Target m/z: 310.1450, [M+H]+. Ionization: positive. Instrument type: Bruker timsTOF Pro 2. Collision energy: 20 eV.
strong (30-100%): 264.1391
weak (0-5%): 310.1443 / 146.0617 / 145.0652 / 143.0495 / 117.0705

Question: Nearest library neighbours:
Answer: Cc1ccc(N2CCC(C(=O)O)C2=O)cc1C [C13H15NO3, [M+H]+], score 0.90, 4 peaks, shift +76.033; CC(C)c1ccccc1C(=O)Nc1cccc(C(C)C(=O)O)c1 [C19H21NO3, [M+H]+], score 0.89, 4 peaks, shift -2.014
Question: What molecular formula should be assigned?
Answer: C19H19NO3
Question: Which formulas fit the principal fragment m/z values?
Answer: 264.1391 C18H18NO+; 145.0652 C10H9O+
Question: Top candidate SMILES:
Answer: CC(C(=O)O)c1cccc(NC(=O)c2cccc3c2CCC3)c1
